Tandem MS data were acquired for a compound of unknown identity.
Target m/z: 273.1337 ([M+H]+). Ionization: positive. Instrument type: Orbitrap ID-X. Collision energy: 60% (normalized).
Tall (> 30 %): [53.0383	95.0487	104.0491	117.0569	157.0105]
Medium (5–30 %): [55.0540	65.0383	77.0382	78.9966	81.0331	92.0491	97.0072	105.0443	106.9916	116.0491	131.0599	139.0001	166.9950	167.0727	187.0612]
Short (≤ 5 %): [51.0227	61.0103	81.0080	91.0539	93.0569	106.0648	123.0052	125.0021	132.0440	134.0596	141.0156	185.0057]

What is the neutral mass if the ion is [M+H]+? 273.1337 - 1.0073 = 272.1264 Da.
There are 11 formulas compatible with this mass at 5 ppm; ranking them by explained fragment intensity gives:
C14H16N4O2 -3.3 ppm, 84%
C9H17ClN8 -0.2 ppm, 57%
C14H24OS2 -1.6 ppm, 37%
C13H20O6 +1.6 ppm, 36%
C6H18ClFN8O -4.4 ppm, 31%
Annotation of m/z 95.0487 as C6H7O+ requires C14H16N4O2; C9H17ClN8 cannot supply it.
Fragments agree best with C14H16N4O2, which has 9 rings plus double bonds and a -3.3 ppm error.
Can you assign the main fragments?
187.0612 C9H7N4O+, loss of C5H10O
95.0487 C6H7O+, loss of C8H10N4O
77.0382 C6H5+, loss of C8H12N4O2; phenyl
55.0540 C4H7+, loss of C10H10N4O2
53.0383 C4H5+, loss of C10H12N4O2
Everything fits COC(C(=O)Nc1cn(-c2ccccc2)nn1)C1CC1, a C14H16N4O2 molecule.
